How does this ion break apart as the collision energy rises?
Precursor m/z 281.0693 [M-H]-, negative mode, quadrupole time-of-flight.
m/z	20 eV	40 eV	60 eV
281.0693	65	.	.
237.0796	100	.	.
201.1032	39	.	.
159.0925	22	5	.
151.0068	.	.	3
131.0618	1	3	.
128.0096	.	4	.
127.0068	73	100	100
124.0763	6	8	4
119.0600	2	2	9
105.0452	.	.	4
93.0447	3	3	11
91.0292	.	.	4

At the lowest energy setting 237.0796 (C12H14ClN2O-) is the base peak; at the highest, 127.0068 (C5H4ClN2-) is.
1. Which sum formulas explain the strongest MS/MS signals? 237.0796 C12H14ClN2O-, 201.1032 C12H13N2O-, 159.0925 C10H11N2-, 127.0068 C5H4ClN2-, 93.0447 C5H5N2-
2. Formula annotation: C13H15ClN2O3
3. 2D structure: C1(O)CC(Nc2ncc(C(=O)O)cc2Cl)C12CCC2
